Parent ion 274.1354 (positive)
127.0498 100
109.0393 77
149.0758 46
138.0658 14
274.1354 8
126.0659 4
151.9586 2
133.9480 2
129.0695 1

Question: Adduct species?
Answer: [M+H]+
Question: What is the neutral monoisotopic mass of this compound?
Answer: 273.1277
Question: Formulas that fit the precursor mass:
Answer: C17H20ClN (-1.1 ppm), C15H16FN3O (+1.4 ppm), C12H17F2N3O2 (-2.8 ppm), C7H20FN5O3S (+3.8 ppm); 6 CHNOPSFCl formulas within 5 ppm
Question: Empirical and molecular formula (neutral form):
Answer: C15H16FN3O
Question: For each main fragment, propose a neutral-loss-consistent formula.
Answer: 149.0758 C10H10F+, 138.0658 C6H8N3O+, 109.0393 C5H5N2O+
Question: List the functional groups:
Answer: amide, benzene ring, pyrrolidine, pyrazole, aryl fluoride
Question: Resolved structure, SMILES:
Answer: Cn1ccc(C(=O)N2CCCC2c2cccc(F)c2)n1
Question: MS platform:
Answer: Orbitrap ID-X
Question: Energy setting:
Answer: NCE 30%
